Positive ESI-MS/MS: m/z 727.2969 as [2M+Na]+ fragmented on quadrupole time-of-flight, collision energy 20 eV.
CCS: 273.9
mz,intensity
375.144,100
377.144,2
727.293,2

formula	C19H20N4O3
precursor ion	C38H40N8NaO6+
